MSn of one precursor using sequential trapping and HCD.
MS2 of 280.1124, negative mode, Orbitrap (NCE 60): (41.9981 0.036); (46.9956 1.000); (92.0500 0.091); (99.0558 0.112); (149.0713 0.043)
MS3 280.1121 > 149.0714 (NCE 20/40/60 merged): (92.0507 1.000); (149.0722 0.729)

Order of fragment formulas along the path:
C13H18N3O2S- -(C5H9NOS)-> C8H9N2O-
Question: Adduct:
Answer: [M-H]-
Question: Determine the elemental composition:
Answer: C13H19N3O2S
Question: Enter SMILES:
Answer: C(=O)(NC)c1cccc(NC(=O)C(N)CCSC)c1
